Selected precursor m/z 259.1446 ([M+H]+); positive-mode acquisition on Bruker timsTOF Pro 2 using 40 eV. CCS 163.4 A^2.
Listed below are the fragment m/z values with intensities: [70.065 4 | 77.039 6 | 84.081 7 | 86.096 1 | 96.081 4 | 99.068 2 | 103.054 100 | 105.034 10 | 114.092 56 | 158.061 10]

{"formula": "C15H18N2O2", "smiles": "CC1CN(Cc2ncc(-c3ccccc3)o2)CCO1"}
